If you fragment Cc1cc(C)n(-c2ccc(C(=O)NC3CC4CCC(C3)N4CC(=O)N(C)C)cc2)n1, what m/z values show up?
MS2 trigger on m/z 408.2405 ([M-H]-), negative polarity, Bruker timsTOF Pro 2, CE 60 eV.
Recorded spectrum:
171.093 100 C11H11N2-
95.061 14 C5H7N2-
156.071 12 C10H8N2-
CCS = 218.1
